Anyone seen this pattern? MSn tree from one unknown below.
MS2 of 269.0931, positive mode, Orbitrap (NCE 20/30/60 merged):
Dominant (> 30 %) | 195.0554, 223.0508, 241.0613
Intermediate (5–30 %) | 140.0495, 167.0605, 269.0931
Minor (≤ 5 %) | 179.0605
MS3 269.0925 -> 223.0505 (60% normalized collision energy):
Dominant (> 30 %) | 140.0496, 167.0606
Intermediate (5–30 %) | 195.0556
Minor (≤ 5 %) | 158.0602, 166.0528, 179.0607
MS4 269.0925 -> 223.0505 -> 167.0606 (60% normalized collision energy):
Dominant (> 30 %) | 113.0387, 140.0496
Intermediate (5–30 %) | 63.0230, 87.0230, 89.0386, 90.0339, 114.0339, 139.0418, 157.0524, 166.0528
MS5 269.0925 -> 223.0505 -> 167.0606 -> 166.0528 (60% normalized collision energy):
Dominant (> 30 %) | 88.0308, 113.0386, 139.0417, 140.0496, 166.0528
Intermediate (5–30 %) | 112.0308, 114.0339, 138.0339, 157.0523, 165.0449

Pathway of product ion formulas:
C15H13N2O3+ -(C2H6O)-> C13H7N2O2+ -(C2O2)-> C11H7N2+ -(H)-> C11H6N2+
Question: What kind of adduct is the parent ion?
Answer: [M+H]+
Question: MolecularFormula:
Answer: C15H12N2O3
Question: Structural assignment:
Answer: CCOC(=O)c1c[nH]c2c(ccc3cccnc32)c1=O
